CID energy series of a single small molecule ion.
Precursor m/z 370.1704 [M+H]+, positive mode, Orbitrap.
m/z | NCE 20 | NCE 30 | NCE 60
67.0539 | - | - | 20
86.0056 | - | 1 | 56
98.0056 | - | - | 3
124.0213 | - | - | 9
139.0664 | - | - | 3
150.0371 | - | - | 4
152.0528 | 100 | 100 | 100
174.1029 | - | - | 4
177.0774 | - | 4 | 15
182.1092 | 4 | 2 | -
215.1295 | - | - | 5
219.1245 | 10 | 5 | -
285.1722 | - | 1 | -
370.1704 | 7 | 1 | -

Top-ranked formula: C19H23N5OS
Output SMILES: Cc1cc(C(=O)NC2(c3nccs3)CCCC2)c2cnn(C(C)C)c2n1
